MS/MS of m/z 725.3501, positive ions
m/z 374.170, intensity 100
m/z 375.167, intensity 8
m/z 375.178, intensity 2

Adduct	[2M+Na]+
Formula	C18H21N7O
Fragments	374.170 C18H21N7NaO+
Rdbe	12
Instrument	Bruker timsTOF Pro 2
Collision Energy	20 eV
Ccs	266.5
